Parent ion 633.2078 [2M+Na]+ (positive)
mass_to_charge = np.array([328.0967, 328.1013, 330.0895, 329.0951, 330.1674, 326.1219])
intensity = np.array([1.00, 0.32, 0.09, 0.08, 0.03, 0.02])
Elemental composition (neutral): C16H19NO3S. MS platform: Bruker timsTOF Pro 2. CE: 20 eV.
